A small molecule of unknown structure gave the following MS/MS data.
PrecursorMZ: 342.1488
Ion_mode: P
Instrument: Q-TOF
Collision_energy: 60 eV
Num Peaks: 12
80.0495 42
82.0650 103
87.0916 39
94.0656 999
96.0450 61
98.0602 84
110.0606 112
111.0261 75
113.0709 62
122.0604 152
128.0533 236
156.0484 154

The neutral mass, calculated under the [M+H]+ assumption, is 342.1488 - 1.0073 = 341.1415 Da.
Accurate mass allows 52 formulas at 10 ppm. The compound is C15H23N3O4S (+1.7 ppm, 6 rings plus double bonds).
Assigned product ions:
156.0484 C7H10NOS+, loss of C8H14N2O3
128.0533 C6H10NS+, loss of C9H14N2O4
122.0604 C7H8NO+, loss of C8H16N2O3S
113.0709 C5H9N2O+, loss of C10H15NO3S
111.0261 C6H7S+, loss of C9H17N3O4
110.0606 C6H8NO+, loss of C9H16N2O3S
98.0602 C5H8NO+, loss of C10H16N2O3S
94.0656 C6H8N+, loss of C9H16N2O4S
82.0650 C5H8N+, loss of C10H16N2O4S
Best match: CCOC(=O)N1CCN(C(=O)C2CSC3(C)CCC(=O)N23)CC1 [C15H23N3O4S]
